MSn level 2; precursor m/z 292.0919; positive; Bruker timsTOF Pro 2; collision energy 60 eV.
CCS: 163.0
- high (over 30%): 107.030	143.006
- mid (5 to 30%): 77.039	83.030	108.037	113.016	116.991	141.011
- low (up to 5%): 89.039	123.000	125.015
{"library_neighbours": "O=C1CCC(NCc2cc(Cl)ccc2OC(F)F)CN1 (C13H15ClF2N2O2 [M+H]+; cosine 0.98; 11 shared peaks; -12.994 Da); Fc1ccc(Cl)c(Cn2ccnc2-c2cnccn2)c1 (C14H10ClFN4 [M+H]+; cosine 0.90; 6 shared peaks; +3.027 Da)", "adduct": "[M+H]+", "candidate_formulas": "C13H16ClF2NO2 (+3.0 ppm), C8H17Cl2F2N5 (+5.9 ppm), C8H16F3N3O3S (-6.3 ppm), C14H11F2N3O2 (+9.2 ppm); 41 CHNOPSFCl formulas within 10 ppm", "formula": "C13H16ClF2NO2", "fragments": "143.006 C7H5ClF+; 141.011 C7H6ClO+; 125.015 C7H6Cl+; 113.016 C6H6Cl+; 77.039 C6H5+", "groups": "secondary amine, benzene ring, aryl chloride", "smiles": "FC(F)Oc1ccc(Cl)cc1CNCC1CCCO1"}
